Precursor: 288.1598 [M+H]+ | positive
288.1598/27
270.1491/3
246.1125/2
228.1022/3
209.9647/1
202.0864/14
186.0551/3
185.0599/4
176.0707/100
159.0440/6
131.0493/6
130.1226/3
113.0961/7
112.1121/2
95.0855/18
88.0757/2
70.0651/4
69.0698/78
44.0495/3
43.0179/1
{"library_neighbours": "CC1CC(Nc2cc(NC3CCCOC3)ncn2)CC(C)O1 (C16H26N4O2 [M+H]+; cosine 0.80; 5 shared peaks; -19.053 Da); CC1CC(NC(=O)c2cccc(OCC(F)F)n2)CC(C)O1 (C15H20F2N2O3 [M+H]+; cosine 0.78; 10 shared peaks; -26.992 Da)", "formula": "C17H21NO3", "smiles": "CC1CC(NC(=O)Cc2coc3ccccc23)CC(C)O1", "instrument": "Orbitrap ID-X", "collision_energy": "NCE 20"}
